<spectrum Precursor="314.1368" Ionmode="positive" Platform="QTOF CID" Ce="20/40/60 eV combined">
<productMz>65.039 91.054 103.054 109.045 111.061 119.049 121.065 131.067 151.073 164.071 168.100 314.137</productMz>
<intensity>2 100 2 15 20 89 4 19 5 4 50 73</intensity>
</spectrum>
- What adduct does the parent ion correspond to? [M+H]+
- What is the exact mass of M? 313.1290
- Elemental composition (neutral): C16H18F3NO2
- Unsaturation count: 7
- Can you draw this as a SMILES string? O=C(NC1CCCCC1C(F)(F)F)C1Cc2ccccc2O1
